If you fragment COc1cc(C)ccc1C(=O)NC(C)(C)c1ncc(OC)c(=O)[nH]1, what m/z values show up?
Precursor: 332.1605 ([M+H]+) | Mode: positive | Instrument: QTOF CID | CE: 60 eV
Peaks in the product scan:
{"peaks": {"77.0394": [11, "C6H5+"], "78.0471": [16, "C6H6+"], "91.0547": [100, "C7H7+"], "105.0340": [25, "C7H5O+"], "106.0417": 44, "119.0497": [10, "C8H7O+"], "134.0367": 14, "149.0604": [93, "C9H9O2+"]}}
CCS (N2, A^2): 182.0
